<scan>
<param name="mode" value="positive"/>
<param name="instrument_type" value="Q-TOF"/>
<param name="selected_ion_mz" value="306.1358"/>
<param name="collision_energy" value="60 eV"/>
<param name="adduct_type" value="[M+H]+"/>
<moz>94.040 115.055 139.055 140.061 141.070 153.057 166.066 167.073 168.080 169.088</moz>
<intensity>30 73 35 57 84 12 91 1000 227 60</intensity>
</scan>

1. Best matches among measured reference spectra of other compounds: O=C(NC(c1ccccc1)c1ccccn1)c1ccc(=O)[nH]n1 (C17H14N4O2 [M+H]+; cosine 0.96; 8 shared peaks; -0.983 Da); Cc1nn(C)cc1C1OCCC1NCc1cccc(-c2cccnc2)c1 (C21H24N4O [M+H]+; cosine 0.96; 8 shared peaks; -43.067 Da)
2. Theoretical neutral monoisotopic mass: 305.1277
3. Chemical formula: C17H15N5O
4. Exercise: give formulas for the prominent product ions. 169.088 C12H11N+, 167.073 C12H9N+, 166.066 C12H8N+
5. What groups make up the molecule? amide, benzene ring, pyridine
6. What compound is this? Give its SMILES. Nc1nccnc1C(=O)NC(c1ccccc1)c1cccnc1
7. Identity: 3-amino-N-[phenyl(pyridin-3-yl)methyl]pyrazine-2-carboxamide
